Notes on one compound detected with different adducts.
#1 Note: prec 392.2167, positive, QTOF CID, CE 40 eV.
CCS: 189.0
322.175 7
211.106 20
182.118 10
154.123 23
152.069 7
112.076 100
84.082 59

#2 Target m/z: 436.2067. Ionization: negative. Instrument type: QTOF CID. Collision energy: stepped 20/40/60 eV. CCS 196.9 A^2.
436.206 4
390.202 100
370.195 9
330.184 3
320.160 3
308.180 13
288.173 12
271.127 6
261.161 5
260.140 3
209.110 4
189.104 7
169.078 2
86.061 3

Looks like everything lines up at 391.2094 from 392.2167 as [M+H]+, 391.2085 from 436.2067 as [M+HCOO]- neutral.
1. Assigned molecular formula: C18H28F3N3O3
2. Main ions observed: from the [M+HCOO]- precursor, 390.202 C18H27F3N3O3-, 370.195 C18H26F2N3O3-, 271.127 C13H17F2N2O2-, 261.161 C15H21N2O2-, 189.104 C11H13N2O-
3. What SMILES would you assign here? CCCC(=O)N1CCCC(C(=O)N2CC(NC(C)=O)CCC2C(F)(F)F)C1
4. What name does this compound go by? N-[1-(1-butanoylpiperidine-3-carbonyl)-6-(trifluoromethyl)piperidin-3-yl]acetamide
